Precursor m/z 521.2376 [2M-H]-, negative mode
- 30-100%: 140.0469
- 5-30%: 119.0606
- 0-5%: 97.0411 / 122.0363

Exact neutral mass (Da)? 261.1226
Assigned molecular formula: C12H15N5O2
Elemental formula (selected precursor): C24H29N10O4-
Annotated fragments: 140.0469 C5H6N3O2-; 119.0606 C7H7N2-; 97.0411 C4H5N2O-
Deduced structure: Cn1cc(C(=O)NC2CCCc3cn[nH]c32)[nH]c1=O
Name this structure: 1-methyl-2-oxo-N-(4,5,6,7-tetrahydro-1H-indazol-7-yl)-2,3-dihydro-1H-imidazole-4-carboxamide
Instrument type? Bruker timsTOF Pro 2
CE: 60 eV
Collision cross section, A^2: 258.0
